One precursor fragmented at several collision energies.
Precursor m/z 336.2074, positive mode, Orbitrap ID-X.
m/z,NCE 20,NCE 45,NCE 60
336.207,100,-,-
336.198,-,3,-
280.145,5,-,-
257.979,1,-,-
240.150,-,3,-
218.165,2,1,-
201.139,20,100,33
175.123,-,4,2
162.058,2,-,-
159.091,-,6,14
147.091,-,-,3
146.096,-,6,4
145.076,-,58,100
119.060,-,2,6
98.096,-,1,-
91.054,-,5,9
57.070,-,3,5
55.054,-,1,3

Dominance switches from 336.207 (C21H26N3O+) to 145.076 (C9H9N2+) across the collision energy range.
{"adduct": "[M+H]+", "fragments": "201.139 C13H17N2+; 159.091 C10H11N2+; 145.076 C9H9N2+", "formula": "C21H25N3O", "smiles": "CC(C)Cn1c(C(C)NC(=O)Cc2ccccc2)nc2ccccc21"}
